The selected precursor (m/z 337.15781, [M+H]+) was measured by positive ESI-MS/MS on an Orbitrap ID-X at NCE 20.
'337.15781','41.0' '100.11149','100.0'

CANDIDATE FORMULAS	C16H26ClFO4 (+0.5 ppm), C17H24N2O3S (-0.7 ppm), C14H22F2N2O5 (+2.5 ppm); 24 CHNOPSFCl formulas within 5 ppm
FORMULA	C17H24N2O3S
PRECURSOR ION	C17H25N2O3S+
FRAGMENTS	100.11149 C6H14N+
SMILES	N1C(=O)C(C)(CC(=O)OCCN(CC)CC)Sc2ccccc21
NAME	2-(diethylamino)ethyl (2-methyl-3-oxo-3,4-dihydro-2H-1,4-benzothiazin-2-yl)acetate
